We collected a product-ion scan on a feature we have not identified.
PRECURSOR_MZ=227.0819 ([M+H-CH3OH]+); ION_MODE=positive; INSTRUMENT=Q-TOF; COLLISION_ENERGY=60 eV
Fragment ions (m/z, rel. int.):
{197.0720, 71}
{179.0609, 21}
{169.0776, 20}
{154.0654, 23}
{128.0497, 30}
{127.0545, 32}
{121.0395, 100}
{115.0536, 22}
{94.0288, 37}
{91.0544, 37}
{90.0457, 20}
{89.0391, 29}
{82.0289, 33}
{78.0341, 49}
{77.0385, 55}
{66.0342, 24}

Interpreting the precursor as [M+H-CH3OH]+ gives M = 227.0819 + 31.0189, i.e. 258.1008 Da.
Even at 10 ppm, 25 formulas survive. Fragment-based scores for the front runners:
C14H14N2O3 +1.5 ppm, 100%
C11H15FN2O4 -2.9 ppm, 90%
C8H15N6O2P +5.5 ppm, 93%
C7H11FN8O2 +7.5 ppm, 96%
m/z 179.0609 fits C12H7N2+ from C14H14N2O3 but has no sub-formula in C7H11FN8O2.
Fragments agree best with C14H14N2O3, which has 9 rings plus double bonds and a +1.5 ppm error.
Peak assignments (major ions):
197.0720 C12H9N2O+, loss of formaldehyde (CH2O)
121.0395 C6H5N2O+, loss of C7H6O
91.0544 C7H7+, loss of C6H4N2O2; benzyl/tropylium
78.0341 C5H4N+, loss of C8H7NO2
77.0385 C6H5+, loss of C7H6N2O2; phenyl
Proposed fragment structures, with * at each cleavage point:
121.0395 *C(=O)Nc1cnccc1*
91.0544 *C(*)c1ccccc1
78.0341 *c1ccncc1*
77.0385 *c1ccccc1
We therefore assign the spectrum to COC(C(=O)Nc1cnccc1O)c1ccccc1, a compound of formula C14H14N2O3.
